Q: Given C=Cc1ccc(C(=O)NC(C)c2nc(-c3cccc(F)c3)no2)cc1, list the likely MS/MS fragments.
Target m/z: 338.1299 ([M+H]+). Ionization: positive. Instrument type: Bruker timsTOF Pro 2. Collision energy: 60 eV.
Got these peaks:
m/z (Th) | RA (%) | label
103.055 | 100 | C8H7+
77.039 | 60 | C6H5+
131.050 | 31 | C9H7O+
102.047 | 6 | 
Collision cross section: 182.3
